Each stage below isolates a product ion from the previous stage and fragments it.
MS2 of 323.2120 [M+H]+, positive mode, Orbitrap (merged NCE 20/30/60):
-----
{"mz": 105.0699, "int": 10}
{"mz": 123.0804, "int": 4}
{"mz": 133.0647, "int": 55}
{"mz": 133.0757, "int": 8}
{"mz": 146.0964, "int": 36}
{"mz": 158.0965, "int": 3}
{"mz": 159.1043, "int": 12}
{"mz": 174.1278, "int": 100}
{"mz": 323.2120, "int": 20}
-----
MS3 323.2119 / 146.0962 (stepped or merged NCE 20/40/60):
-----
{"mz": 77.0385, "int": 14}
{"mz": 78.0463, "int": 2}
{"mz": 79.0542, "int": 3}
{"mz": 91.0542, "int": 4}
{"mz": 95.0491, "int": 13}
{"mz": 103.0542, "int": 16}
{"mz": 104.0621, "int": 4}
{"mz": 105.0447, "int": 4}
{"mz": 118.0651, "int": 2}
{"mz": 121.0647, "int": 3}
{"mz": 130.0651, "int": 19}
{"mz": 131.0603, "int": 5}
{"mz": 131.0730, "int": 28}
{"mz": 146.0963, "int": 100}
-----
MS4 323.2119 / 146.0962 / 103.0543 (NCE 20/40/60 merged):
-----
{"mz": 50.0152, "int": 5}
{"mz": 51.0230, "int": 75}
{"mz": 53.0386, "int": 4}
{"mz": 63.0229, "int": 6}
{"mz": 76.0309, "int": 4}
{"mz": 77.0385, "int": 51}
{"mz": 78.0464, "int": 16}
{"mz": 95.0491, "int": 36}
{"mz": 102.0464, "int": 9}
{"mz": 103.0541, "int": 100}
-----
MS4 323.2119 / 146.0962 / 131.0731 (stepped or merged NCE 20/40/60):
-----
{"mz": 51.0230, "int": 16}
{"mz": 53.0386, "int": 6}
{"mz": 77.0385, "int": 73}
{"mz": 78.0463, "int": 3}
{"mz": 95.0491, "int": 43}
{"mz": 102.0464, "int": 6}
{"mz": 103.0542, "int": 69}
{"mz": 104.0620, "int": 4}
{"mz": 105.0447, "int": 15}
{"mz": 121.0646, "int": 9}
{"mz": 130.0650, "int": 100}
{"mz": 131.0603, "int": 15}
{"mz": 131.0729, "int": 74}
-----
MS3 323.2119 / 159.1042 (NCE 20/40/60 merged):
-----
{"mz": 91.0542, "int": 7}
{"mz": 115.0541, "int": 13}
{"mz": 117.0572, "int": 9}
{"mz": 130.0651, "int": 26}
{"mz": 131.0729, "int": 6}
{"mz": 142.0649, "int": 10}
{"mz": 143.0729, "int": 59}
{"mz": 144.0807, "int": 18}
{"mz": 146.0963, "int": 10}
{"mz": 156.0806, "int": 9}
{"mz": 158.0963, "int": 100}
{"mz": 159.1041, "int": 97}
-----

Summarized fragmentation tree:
C21H27N2O+, minus C11H15NO gives C10H12N+, minus C2H5N gives C8H7+
C21H27N2O+, minus C11H15NO gives C10H12N+, minus CH3 gives C9H9N+
C21H27N2O+, minus C10H14NO gives C11H13N+
FORMULA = C21H26N2O
SMILES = Cc1ccc(C(=O)NCCc2ccc3c(c2)CCCN3C)cc1C
